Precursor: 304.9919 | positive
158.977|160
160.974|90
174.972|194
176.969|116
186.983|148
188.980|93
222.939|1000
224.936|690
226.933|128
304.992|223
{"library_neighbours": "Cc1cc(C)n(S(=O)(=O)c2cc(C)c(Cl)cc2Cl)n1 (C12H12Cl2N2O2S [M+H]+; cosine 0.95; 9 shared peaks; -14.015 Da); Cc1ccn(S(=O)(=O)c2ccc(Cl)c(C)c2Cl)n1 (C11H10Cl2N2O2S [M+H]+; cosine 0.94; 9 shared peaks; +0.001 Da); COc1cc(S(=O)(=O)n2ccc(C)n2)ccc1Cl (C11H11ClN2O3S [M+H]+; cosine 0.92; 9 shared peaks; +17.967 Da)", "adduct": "[M+H]+", "candidate_formulas": "C11H10Cl2N2O2S (+2.0 ppm), C12H7F3O2S2 (+2.2 ppm), C13H4O9 (-3.0 ppm), C9H15Cl2O3PS (-3.4 ppm), C14H8O4S2 (-5.8 ppm); 70 CHNOPSFCl formulas within 10 ppm", "formula": "C11H10Cl2N2O2S", "fragments": "222.939 C7H5Cl2O2S+; 158.977 C7H5Cl2+", "rdbe": "7", "smiles": "c1c(Cl)c(C)cc(S(=O)(=O)n2ccc(C)n2)c1Cl", "instrument": "Bruker timsTOF Pro 2", "collision_energy": "20 eV", "ccs": "159.2"}
